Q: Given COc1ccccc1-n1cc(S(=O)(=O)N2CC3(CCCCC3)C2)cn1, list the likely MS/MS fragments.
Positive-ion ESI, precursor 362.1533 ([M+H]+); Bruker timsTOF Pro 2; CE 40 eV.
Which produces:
MZ & intensity & Ion \\
91.0546 & 12.8 & C7H7+ \\
95.0861 & 25.5 & C7H11+ \\
115.0546 & 19.3 &  \\
121.0525 & 13.4 &  \\
124.1127 & 12.4 & C8H14N+ \\
134.0607 & 80.1 &  \\
145.0749 & 23.7 & C9H9N2+ \\
158.0481 & 46.8 & C9H6N2O+ \\
160.0677 & 26.0 &  \\
173.0718 & 100.0 & C10H9N2O+ \\
174.0794 & 72.6 & C10H10N2O+ \\
187.0775 & 11.6 &  \\
237.0340 & 82.3 &  \\
266.0599 & 17.2 & C11H12N3O3S+ \\
362.1549 & 50.8 & C18H24N3O3S+ \\
